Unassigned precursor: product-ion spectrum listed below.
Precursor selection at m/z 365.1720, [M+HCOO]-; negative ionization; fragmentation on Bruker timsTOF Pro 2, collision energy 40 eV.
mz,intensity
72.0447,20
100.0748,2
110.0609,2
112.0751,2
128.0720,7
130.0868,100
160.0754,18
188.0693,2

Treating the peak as [M+HCOO]- leaves a neutral of 365.1720 - 44.9982 = 320.1738 Da.
formula_candidates=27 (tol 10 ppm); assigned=C17H24N2O4; error=+0.6 ppm; rdbe=7
What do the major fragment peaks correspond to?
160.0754 C10H10NO-, loss of C8H15NO5
130.0868 C6H12NO2-, loss of C12H13NO4
128.0720 C6H10NO2-, loss of C12H15NO4
72.0447 C3H6NO-, loss of C15H19NO5
Which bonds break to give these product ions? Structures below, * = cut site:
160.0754 *NCc1cccc2c1CCOC2
130.0868 *N1CCC(O)C(CO)C1
128.0720 *N1CCC(O)C(CO)C1
So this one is N-[(3,4-dihydro-1H-2-benzopyran-5-yl)methyl]-4-hydroxy-3-(hydroxymethyl)piperidine-1-carboxamide, C17H24N2O4, with SMILES O=C(NCc1cccc2c1CCOC2)N1CCC(O)C(CO)C1.
